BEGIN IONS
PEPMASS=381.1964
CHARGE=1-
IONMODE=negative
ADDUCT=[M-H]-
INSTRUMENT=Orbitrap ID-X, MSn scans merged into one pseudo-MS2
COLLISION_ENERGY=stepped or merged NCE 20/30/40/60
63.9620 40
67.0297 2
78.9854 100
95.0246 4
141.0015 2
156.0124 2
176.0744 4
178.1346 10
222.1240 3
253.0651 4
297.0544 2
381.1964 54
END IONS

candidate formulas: C18H30N4O3S (-0.5 ppm), C17H32ClFN2O4 (+0.6 ppm), C11H24F6N8 (+2.3 ppm), C11H27FN10O2S (+3.6 ppm); 27 CHNOPSFCl formulas within 5 ppm
formula: C18H30N4O3S
rdbe: 6
smiles: Cn1cc(NC(=O)N2CCCC(CS(C)(=O)=O)C2)c(C2CCCCC2)n1
